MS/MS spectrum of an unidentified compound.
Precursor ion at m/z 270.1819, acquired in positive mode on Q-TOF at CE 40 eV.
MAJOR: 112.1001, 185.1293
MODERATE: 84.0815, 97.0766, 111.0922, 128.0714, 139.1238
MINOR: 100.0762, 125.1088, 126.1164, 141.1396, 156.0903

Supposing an [M+H]+ ion, M works out to 270.1819 - 1.0073 = 269.1746 Da.
The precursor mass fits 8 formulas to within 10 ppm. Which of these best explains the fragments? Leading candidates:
C13H23N3O3 +2.5 ppm, 99%
C11H25F2N3S +3.3 ppm, 51%
C7H24N7O2P +6.4 ppm, 74%
C11H20FN7 -6.7 ppm, 72%
C13H23F4N -7.6 ppm, 6%
With C13H23N3O3, the peak at m/z 139.1238 becomes C8H15N2+; with C7H24N7O2P it stays unassigned.
We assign C13H23N3O3, which fits the MS/MS peaks best (+2.5 ppm; RDBE = 4).
Fragment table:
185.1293 C9H17N2O2+, loss of C4H7NO
139.1238 C8H15N2+, loss of C5H9NO3
112.1001 C6H12N2+, loss of C7H12NO3
97.0766 C5H9N2+, loss of C8H15NO3
84.0815 C5H10N+, loss of C8H14N2O3
Substructures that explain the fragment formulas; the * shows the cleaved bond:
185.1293 *C(C)N1CCN(C(C)C(=O)O)CC1
139.1238 *C(C)N1CCN(C(*)C)CC1
Final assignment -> 2-{4-[1-(cyclopropylcarbamoyl)ethyl]piperazin-1-yl}propanoic acid, C13H23N3O3, CC(C(=O)O)N1CCN(C(C)C(=O)NC2CC2)CC1
